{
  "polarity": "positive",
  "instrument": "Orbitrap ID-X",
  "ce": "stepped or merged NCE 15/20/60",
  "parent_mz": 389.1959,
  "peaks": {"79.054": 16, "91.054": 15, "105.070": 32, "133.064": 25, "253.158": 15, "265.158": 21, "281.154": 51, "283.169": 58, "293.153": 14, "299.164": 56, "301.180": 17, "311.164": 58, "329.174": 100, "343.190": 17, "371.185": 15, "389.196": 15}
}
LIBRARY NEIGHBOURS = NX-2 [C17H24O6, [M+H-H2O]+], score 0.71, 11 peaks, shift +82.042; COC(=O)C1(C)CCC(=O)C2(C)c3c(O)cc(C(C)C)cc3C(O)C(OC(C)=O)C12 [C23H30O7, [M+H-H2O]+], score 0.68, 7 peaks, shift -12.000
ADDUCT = [M+H-H2O]+
CANDIDATE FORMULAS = C22H30O7 (+0.1 ppm), C19H31FO8 (-2.7 ppm), C21H25F3N4O (+2.8 ppm), C23H31FO3S (+3.4 ppm); 51 CHNOPSFCl formulas within 5 ppm
FORMULA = C22H30O7
CLASS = Lipids and lipid-like molecules > Prenol lipids
NP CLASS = Terpenoids / Diterpenoids / Kaurane and Phyllocladane diterpenoids
SMILES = C=C1C(=O)C23C(O)C1CCC2C12COC3(O)C(O)C1C(C)(C)CCC2OC(C)=O
NAME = Lasiokaurin
MAIN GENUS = Isodon
